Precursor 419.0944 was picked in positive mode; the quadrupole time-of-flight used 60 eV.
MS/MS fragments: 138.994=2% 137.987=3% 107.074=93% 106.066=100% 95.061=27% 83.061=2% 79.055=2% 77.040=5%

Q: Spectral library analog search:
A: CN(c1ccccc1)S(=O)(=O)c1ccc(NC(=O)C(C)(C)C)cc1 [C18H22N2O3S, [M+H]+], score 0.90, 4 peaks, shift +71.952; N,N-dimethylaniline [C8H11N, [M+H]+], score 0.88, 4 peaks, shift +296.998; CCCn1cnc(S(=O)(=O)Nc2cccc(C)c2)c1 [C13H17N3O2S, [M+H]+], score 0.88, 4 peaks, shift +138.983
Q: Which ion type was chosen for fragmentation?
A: [M+H]+
Q: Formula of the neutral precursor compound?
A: C19H19ClN4O3S
Q: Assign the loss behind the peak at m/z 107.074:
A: C12H11ClN3O3S
Q: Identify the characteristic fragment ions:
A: 77.040 = phenyl
Q: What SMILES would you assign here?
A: Cc1n[nH]cc1CNC(=O)c1cc(S(=O)(=O)N(C)c2ccccc2)ccc1Cl
